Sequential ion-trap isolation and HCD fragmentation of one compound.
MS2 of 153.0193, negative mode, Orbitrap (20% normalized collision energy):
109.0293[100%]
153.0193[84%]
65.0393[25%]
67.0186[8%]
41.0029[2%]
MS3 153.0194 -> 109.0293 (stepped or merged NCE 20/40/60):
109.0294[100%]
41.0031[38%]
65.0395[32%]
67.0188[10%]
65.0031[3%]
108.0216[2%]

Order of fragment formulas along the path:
C7H5O4- -(CO2)-> C6H5O2-
Q: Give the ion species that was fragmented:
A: [M-H]-
Q: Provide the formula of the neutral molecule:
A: C7H6O4
Q: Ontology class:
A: Benzoic acids and derivatives
Q: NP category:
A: Shikimates and Phenylpropanoids / Phenolic acids (C6-C1)
Q: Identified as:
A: 2,4-dihydroxybenzoic acid
Q: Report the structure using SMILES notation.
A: c1cc(O)cc(O)c1C(=O)O
Q: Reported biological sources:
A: Olea europaea
